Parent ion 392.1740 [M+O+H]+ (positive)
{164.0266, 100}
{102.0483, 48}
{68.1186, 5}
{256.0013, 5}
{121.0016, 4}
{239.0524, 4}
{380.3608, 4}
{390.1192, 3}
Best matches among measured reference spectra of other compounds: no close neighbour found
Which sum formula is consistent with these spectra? C20H26ClN3O2
Fragment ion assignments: 164.0266 C9H7ClN+
Translate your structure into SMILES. c12cc(Cl)ccc1c(CC(=O)NCC1(N3CCCC3)CCOCC1)c[nH]2
Instrument: Bruker timsTOF Pro 2
Energy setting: 60 eV
Collision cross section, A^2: 190.0
